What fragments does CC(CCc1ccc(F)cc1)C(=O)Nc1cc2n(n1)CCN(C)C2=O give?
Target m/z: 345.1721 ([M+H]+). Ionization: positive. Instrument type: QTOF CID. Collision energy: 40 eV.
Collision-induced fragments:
intense: 109.0455,167.0936
moderate: 110.0721,161.0784,177.0780,327.1618
faint: 204.0222,217.1091
Ion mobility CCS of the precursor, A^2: 175.2
